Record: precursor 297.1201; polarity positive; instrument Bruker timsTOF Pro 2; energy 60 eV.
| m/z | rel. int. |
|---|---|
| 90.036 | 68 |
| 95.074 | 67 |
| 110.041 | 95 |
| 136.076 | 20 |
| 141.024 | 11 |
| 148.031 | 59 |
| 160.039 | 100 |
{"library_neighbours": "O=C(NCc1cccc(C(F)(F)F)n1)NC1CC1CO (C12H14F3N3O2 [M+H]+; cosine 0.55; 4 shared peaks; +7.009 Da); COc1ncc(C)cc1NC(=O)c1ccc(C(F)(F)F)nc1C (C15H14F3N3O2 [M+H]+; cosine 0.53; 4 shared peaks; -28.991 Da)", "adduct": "[M+H-NH3]+", "candidate_formulas": "C18H17F2N3 (+1.0 ppm), C15H18F3N3O (-2.6 ppm), C12H19F4N3O2 (-6.3 ppm); 33 CHNOPSFCl formulas within 10 ppm", "formula": "C15H18F3N3O", "groups": "amide; primary amine; pyridine; trifluoromethyl", "smiles": "NC1CC(NC(=O)Cc2cccc(C(F)(F)F)n2)C12CCC2"}
